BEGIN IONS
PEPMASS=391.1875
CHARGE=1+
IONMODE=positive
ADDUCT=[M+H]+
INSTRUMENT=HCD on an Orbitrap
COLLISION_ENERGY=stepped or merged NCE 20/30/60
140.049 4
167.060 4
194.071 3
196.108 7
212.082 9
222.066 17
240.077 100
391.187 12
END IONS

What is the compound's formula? C21H22N6O2
What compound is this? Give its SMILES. n1ccc(-c2ccccc2)n2ncc(C(=O)N3CCC(N4CCNC4=O)CC3)c12
